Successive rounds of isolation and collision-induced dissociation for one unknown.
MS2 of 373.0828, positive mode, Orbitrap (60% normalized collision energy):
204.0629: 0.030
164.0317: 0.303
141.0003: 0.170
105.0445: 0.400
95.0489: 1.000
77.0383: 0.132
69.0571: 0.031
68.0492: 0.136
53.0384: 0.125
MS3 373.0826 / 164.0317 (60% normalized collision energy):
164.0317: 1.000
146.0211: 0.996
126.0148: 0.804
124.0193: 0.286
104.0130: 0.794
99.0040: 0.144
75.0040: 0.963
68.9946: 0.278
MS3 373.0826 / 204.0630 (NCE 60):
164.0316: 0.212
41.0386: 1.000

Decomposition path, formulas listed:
C16H16F3N2O3S+, minus C10H11NO2S gives C6H5F3NO+
C16H16F3N2O3S+, minus C7H7NO2S gives C9H9F3NO+
Adduct: [M+H]+
Formula: C16H15F3N2O3S
Smiles: O=S(=O)(c1ccccc1)N1CCC(Oc2cc(C(F)(F)F)ccn2)C1
